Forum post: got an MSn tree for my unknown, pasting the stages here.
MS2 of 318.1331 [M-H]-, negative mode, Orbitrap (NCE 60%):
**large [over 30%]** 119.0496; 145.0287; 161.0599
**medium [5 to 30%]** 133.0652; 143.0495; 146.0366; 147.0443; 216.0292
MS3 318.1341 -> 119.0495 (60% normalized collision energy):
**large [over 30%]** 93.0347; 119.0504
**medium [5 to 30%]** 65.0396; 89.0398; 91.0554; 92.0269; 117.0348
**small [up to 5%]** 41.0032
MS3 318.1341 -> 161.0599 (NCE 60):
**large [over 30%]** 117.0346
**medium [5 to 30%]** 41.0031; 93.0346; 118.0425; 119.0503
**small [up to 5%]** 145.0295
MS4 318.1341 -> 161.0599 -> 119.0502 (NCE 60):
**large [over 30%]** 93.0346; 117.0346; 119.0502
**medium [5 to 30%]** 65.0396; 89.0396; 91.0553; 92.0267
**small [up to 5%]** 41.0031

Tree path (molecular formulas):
C17H20NO5- -(C9H13NO4)-> C8H7O-
C17H20NO5- -(C7H11NO3)-> C10H9O2- -(C2H2O)-> C8H7O-
Candidate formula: C17H21NO5. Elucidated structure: CCOCCCN1C(=O)C(O)=C(C(C)=O)C1c1ccc(O)cc1.
